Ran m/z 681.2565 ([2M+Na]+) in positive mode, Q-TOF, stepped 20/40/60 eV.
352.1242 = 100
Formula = C18H17F2N3O
